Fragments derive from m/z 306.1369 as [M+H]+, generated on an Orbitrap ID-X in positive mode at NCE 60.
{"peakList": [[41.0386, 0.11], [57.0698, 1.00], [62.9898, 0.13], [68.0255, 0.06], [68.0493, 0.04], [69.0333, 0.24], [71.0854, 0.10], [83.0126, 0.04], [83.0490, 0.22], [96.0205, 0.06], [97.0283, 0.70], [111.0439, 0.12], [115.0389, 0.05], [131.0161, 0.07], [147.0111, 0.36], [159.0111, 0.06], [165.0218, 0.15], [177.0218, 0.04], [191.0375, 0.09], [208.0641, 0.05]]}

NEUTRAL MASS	305.1297
PRECURSOR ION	C13H24NO5S+
FRAGMENTS	147.0111 C5H7O3S+; 97.0283 C5H5O2+; 57.0698 C4H9+
DIAGNOSTIC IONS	57.0698 = butyl cation
FORMULA	C13H23NO5S
RDBE	3
GROUPS	ester, amide, methoxy
SMILES	COC(=O)C1(CNC(=O)CC(C)(C)C)CC1S(C)(=O)=O
